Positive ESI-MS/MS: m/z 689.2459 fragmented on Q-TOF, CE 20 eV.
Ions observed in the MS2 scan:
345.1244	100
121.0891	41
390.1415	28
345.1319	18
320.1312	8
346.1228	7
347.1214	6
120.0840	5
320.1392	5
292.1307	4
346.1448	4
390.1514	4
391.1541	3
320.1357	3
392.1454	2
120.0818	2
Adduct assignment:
[2M+H]+
What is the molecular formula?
C18H20N2O3S
SMILES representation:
Cc1ccc(NS(=O)(=O)c2ccc(NC(=O)C3CC3)cc2)c(C)c1
